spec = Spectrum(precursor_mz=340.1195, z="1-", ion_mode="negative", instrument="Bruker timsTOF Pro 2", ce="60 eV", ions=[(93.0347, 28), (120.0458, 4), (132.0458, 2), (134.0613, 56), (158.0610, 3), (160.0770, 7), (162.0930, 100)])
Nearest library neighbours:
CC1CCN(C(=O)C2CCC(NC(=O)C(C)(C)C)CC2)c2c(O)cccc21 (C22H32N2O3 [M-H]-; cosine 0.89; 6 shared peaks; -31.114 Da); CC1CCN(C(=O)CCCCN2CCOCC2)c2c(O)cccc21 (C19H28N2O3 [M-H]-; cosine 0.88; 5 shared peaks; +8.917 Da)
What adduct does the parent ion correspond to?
[M-H]-
Neutral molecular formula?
C19H19NO5
Structure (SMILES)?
CC1CCN(C(=O)c2ccc(OCC(=O)O)cc2)c2c(O)cccc21
